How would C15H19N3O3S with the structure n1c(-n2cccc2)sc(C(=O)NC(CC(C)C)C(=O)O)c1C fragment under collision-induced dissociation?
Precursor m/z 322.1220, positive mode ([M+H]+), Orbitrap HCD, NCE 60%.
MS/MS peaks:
(44.9794 0.08), (70.9949 0.31), (73.0105 0.15), (86.0963 0.08) C5H12N+, (93.0446 0.23), (104.0493 0.43), (110.0058 1.00) C5H4NS+, (119.0603 0.19), (122.0058 0.40), (163.0324 0.70) C8H7N2S+, (165.0481 0.15) C8H9N2S+, (191.0273 0.48) C9H7N2OS+
